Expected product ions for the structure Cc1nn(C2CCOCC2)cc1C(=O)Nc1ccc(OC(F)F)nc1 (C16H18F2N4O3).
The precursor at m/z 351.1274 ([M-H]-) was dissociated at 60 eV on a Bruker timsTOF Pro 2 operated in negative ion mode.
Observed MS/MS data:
30-100%: 81.046, 135.020 [C6H3N2O2-], 165.103 [C9H13N2O-]
5-30%: 91.030 [C5H3N2-], 92.014 [C5H2NO-], 107.061 [C6H7N2-], 108.033 [C5H4N2O-], 111.037 [C5H4FN2-], 119.024 [C6H3N2O-], 135.093 [C8H11N2-], 137.016 [C6H2FN2O-], 139.031 [C6H4FN2O-], 159.037 [C6H5F2N2O-], 173.059, 174.067 [C9H8N3O-], 215.058 [C10H7N4O2-]
CCS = 190.1
